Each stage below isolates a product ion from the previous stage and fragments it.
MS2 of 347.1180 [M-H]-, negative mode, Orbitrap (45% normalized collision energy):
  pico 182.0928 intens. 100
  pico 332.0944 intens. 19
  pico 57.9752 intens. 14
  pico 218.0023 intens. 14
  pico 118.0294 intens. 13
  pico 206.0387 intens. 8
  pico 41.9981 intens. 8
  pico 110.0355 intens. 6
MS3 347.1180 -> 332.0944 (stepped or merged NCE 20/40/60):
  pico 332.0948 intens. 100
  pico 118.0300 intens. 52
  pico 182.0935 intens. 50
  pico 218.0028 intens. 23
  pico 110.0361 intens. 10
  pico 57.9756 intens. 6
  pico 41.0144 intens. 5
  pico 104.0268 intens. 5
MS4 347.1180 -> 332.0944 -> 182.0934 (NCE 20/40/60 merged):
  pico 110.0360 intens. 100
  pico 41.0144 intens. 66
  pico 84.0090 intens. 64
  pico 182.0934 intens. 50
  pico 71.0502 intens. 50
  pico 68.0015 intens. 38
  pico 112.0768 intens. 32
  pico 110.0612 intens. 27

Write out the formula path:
C16H19N4O3S- -(CH3)-> C15H16N4O3S-
formula: C16H20N4O3S
smiles: COc1ccc(-c2nnc(NC(=O)N3CC(O)C(C)(C)C3)s2)cc1
